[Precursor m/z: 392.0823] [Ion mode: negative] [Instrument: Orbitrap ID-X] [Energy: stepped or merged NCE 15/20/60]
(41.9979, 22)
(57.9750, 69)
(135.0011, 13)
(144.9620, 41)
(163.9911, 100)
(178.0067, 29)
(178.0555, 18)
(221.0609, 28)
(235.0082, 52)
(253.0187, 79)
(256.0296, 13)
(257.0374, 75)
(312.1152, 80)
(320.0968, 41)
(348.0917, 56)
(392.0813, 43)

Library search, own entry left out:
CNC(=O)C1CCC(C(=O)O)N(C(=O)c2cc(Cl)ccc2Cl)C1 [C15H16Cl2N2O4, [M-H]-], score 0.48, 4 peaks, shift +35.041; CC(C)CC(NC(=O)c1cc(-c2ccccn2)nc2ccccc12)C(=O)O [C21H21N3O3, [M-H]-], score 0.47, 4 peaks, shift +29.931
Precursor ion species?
[M-H]-
Formulas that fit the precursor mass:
C17H9F2N9O (-0.6 ppm), C13H21Cl2N7OS (-2.4 ppm), C18H20ClN3O3S (-4.6 ppm); 79 CHNOPSFCl formulas within 5 ppm
Anyone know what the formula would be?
C18H20ClN3O3S
Give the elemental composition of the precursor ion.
C18H19ClN3O3S-
Can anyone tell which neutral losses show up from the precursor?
CO2 (carbon dioxide) to 348.0917
What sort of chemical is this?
Amino acids, peptides, and analogues
functional_groups:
carboxylic acid; amide; thioether; benzene ring; pyrimidine; aryl chloride
Can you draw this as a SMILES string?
CC(C)CC(NC(=O)c1nc(SCc2ccccc2)ncc1Cl)C(=O)O
